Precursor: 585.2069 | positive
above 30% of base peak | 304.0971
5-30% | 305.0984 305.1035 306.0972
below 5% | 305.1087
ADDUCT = [2M+Na]+
FORMULA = C14H19NO3S
RDBE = 6
INSTRUMENT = Bruker timsTOF Pro 2
COLLISION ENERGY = 40 eV
CCS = 236.2
